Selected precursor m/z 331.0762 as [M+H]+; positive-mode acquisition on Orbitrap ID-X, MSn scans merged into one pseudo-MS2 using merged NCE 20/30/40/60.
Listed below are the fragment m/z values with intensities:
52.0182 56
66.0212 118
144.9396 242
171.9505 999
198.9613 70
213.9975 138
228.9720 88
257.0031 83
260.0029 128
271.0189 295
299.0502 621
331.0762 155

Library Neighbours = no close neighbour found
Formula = C12H19BrN4O2
Fragments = 299.0502 C11H16BrN4O+, 271.0189 C9H12BrN4O+, 171.9505 C4H3BrN3+
Neutral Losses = CH4O (methanol) to 299.0502
Smiles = N(CCCOC)C(=O)c1nc(NC(C)C)ncc1Br
